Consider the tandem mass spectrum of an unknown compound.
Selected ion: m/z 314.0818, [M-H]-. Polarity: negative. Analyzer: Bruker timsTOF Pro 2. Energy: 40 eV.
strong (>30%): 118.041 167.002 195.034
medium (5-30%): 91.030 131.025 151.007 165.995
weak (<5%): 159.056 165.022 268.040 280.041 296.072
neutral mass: 315.0887
precursor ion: C15H13ClN5O-
fragments: 268.040 C13H7ClN5-; 195.034 C9H8ClN2O-; 167.002 C7H4ClN2O-; 165.022 C8H6ClN2-; 159.056 C9H7N2O-; 151.007 C7H4ClN2-; 131.025 C7H3N2O-; 118.041 C6H4N3-
formula: C15H14ClN5O
rdbe: 11
groups: amide, aniline nitrogen, benzene ring, pyridine, aryl chloride
smiles: CCNc1ccc(Cl)cc1NC(=O)c1ccc2nncn2c1
